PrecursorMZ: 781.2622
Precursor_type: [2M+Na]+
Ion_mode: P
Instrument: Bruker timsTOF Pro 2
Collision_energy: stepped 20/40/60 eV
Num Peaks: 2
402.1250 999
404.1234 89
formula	C21H21N3O2S
precursor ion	C42H42N6NaO4S2+
fragments	402.1250 C21H21N3NaO2S+
